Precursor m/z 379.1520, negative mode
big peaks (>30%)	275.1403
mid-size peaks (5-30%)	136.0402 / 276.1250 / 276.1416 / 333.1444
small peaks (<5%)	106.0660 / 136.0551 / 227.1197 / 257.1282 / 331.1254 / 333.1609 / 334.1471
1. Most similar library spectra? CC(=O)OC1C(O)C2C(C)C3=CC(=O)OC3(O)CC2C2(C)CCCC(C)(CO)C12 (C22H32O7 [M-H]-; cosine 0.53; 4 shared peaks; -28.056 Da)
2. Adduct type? [M+HCOO]-
3. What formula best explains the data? C17H22N2O5
4. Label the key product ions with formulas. 276.1250 C15H18NO4-; 275.1403 C15H19N2O3-; 227.1197 C14H15N2O-; 136.0402 C7H6NO2-
5. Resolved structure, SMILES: NC(=O)COc1cccc(C(=O)N2CCOC3(CCCOC3)C2)c1
6. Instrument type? Bruker timsTOF Pro 2
7. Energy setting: 40 eV
8. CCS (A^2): 185.8
